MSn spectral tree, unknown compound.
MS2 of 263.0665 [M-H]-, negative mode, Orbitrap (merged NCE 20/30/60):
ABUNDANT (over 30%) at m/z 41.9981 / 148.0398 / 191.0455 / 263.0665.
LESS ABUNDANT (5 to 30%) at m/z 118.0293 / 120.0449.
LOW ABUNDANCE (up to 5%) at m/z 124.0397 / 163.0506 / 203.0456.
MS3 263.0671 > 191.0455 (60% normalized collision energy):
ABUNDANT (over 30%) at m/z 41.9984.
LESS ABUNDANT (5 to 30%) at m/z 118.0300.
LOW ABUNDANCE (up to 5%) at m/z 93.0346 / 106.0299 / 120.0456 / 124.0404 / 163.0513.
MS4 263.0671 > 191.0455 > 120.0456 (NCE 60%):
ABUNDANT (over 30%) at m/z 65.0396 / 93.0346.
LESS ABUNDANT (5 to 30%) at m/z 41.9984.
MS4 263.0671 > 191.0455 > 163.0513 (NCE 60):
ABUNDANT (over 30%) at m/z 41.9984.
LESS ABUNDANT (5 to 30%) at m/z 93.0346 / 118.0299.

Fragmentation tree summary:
C12H11N2O5- -(C3H4O2)-> C9H7N2O3- -(C2HNO2)-> C7H6NO-
C12H11N2O5- -(C3H4O2)-> C9H7N2O3- -(CO)-> C8H7N2O2-
1. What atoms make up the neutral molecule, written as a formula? C12H12N2O5
2. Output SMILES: O=C(O)CCNC(=O)c1ccc2c(c1)OCC(=O)N2
